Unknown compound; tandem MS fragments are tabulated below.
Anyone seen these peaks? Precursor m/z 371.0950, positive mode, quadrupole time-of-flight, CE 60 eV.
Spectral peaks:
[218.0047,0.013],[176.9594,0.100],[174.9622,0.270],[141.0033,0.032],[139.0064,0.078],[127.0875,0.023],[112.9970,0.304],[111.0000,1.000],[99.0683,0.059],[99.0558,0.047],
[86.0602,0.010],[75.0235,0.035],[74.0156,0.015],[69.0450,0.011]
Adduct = [M+H]+
Formula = C15H19ClN4O3S
Smiles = S(=O)(=O)(c1ccc(Cl)cc1)N(C)CC(=O)NCCCn1ccnc1
